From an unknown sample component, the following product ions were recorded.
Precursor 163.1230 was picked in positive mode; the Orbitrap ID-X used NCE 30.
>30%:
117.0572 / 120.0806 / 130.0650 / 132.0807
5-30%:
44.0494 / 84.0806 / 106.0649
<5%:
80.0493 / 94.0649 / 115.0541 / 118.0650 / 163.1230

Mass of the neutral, [M+H]+ basis: 163.1230 - 1.0073 = 162.1157 Da
Only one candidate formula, C10H14N2, falls inside +/-5 ppm (+0.2 ppm; RDBE 5).
Going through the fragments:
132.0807 C9H10N+, loss of methylamine (CH5N)
130.0650 C9H8N+, loss of CH7N
120.0806 C8H10N+, loss of C2H5N
117.0572 C8H7N+, loss of C2H8N
106.0649 C7H8N+, loss of C3H7N
Bond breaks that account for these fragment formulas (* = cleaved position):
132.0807 *CCC=Cc1cccnc1
130.0650 *CCC=Cc1cccnc1
120.0806 *CC=Cc1cccnc1
117.0572 *CC=Cc1cccnc1
Natural-product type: Alkaloids / Nicotinic acid alkaloids / Pyridine alkaloids
Natural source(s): Duboisia hopwoodii
The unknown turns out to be Metanicotine; its formula is C10H14N2 and its SMILES is CNCCC=Cc1cccnc1.
